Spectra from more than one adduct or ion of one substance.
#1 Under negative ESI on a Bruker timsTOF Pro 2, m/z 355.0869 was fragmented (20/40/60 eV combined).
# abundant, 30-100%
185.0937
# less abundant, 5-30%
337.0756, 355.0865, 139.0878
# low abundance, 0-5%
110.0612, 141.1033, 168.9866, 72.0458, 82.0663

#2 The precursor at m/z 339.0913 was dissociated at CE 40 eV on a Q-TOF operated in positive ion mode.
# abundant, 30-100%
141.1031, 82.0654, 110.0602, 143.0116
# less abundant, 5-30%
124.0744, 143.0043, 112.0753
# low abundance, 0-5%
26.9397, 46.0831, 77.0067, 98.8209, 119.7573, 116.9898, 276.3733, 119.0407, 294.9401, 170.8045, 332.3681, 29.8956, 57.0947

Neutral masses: 356.0942 from 355.0869 as [M-H]-, 356.0946 from 339.0913 as [M+H-H2O]+.
{"formula": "C16H18ClFN2O4", "fragments": "from the [M+H-H2O]+ precursor, 143.0043 C7H5ClF+; 141.1031 C7H13N2O+; 124.0744 C7H10NO+; 110.0602 C6H8NO+; 82.0654 C5H8N+", "smiles": "CNC(=O)C1CCC(C(=O)O)N(C(=O)Cc2ccc(Cl)c(F)c2)C1", "name": "(2S,5S)-1-[2-(4-chloro-3-fluorophenyl)acetyl]-5-(methylcarbamoyl)piperidine-2-carboxylic acid"}
